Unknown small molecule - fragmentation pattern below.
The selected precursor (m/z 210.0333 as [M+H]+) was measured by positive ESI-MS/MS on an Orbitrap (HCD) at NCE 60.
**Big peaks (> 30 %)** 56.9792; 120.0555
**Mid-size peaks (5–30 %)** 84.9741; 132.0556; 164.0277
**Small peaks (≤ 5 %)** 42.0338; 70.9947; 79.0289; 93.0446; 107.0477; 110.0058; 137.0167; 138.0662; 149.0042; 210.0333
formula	C8H7N3O2S
smiles	c1c(-c2nc(C(=O)O)cs2)cnn1C
